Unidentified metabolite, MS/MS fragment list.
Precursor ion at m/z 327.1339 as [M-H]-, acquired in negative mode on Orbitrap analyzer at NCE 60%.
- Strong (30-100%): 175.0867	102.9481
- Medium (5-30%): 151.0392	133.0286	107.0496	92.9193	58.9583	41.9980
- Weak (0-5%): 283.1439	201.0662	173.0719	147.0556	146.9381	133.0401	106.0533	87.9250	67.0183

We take [M-H]-, so the intact neutral weighs 327.1339 + 1.0073 = 328.1412 Da.
At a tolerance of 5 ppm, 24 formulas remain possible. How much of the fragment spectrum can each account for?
C12H21N6O3P -0.3 ppm, 79%
C13H21ClN6O2 -0.8 ppm, 78%
C18H20N2O4 -3.4 ppm, 79%
Tied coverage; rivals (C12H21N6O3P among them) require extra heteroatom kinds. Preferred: C18H20N2O4, -3.4 ppm, RDBE 10.
Observed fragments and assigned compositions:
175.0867 C10H11N2O-, loss of C8H8O3
151.0392 C8H7O3-, loss of C10H12N2O
133.0286 C8H5O2-, loss of C10H14N2O2
107.0496 C7H7O-, loss of C11H12N2O3
41.9980 CNO-, loss of C17H19NO3; cyanate
Rough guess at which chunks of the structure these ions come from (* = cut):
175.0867 *Nc1ccc(N2CCCC2=O)cc1
151.0392 *C(=O)C1CC=CCC1C(=O)O
133.0286 *C(=O)C1CC=CCC1C(*)=O
The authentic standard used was 6-{[4-(2-oxo-1-pyrrolidinyl)anilino]carbonyl}-3-cyclohexene-1-carboxylic acid, C18H20N2O4, SMILES C1CCC(=O)N1c1ccc(NC(=O)C2CC=CCC2C(=O)O)cc1.
